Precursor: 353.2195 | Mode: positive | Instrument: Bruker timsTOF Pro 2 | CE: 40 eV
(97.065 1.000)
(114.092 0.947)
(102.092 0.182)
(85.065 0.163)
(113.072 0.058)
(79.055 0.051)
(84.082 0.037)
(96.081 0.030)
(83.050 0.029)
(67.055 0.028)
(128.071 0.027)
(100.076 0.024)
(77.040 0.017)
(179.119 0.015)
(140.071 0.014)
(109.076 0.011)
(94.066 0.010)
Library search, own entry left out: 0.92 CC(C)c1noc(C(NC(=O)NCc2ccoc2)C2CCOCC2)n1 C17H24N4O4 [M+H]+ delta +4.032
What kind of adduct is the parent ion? [M+H]+
Formula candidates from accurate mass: C17H28N4O4 (+3.3 ppm), C15H25FN8O (-3.7 ppm), C18H29FN4S (+7.2 ppm); 29 CHNOPSFCl formulas within 10 ppm
Formula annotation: C17H28N4O4
Neutral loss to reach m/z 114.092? C11H17N3O3
Best-matching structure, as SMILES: CC(C)c1noc(C(NC(=O)NCC2CCCO2)C2CCOCC2)n1
